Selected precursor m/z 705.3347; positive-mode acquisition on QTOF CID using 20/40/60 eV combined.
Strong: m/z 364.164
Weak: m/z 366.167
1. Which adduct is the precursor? [2M+Na]+
2. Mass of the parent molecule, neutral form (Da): 341.1739
3. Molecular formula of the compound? C19H23N3O3
4. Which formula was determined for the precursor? C38H46N6NaO6+
5. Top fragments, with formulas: 364.164 C19H23N3NaO3+
